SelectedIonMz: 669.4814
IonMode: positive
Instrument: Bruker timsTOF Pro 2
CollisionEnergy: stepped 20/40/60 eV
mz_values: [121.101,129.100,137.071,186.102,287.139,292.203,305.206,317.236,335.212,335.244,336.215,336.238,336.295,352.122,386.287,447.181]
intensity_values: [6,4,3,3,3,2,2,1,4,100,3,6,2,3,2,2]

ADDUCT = [2M+H]+
FORMULA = C18H30N4O2
FRAGMENTS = 335.244 C18H31N4O2+, 186.102 C11H12N3+, 121.101 C9H13+
SMILES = CC(C)C1N(C)CC12CC(O)C(NC(=O)CCc1ccn(C)n1)C2
